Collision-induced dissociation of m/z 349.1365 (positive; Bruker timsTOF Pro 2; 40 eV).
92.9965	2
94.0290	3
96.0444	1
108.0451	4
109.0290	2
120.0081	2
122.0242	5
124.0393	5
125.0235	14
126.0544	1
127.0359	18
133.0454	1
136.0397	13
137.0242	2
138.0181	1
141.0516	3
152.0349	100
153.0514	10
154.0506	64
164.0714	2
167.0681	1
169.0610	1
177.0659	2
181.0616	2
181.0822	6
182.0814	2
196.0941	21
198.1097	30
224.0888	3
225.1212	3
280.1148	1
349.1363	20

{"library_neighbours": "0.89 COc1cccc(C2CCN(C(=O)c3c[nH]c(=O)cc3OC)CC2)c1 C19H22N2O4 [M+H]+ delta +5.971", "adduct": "[M+H]+", "candidate_formulas": "C19H22FO3P (+0.5 ppm), C18H18F2N2O3 (+1.9 ppm), C17H20N2O6 (-8.4 ppm), C17H26Cl2O3 (+9.5 ppm); 84 CHNOPSFCl formulas within 10 ppm", "formula": "C18H18F2N2O3", "fragments": "198.1097 C11H14F2N+; 196.0941 C11H12F2N+; 181.0822 C11H11F2+; 154.0506 C7H8NO3+; 153.0514 C9H7F2+; 152.0349 C7H6NO3+; 136.0397 C7H6NO2+; 127.0359 C7H5F2+", "smiles": "COc1cc(=O)[nH]cc1C(=O)N1CCC(c2c(F)cccc2F)CC1"}
